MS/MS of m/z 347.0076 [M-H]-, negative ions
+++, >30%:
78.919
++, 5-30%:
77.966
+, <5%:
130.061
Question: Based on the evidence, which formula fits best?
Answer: C12H17BrN2O3S
Question: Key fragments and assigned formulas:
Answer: 78.919 Br-; 77.966 NO2S-
Question: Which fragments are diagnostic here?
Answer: 78.919 = bromide
Question: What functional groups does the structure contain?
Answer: amide; sulfonamide; benzene ring; aryl bromide
Question: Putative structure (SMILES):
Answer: Cc1ccc(S(=O)(=O)NC(C)(C)CC(N)=O)c(Br)c1
Question: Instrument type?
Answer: Bruker timsTOF Pro 2
Question: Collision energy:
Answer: 60 eV
Question: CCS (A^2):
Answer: 166.7
